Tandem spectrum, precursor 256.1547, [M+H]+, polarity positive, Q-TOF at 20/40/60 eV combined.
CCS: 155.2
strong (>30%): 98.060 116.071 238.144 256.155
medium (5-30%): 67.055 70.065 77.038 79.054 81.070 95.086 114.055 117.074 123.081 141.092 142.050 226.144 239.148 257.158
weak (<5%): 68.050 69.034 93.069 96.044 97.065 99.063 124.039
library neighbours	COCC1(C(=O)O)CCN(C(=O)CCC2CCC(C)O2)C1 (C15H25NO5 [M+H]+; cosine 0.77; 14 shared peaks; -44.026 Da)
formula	C13H21NO4
fragments	238.144 C13H20NO3+, 226.144 C12H20NO3+, 142.050 C6H8NO3+, 141.092 C8H13O2+, 116.071 C5H10NO2+, 98.060 C5H8NO+, 95.086 C7H11+, 70.065 C4H8N+
smiles	O=C(O)C1CCN(C(=O)CCC2CCOCC2)C1
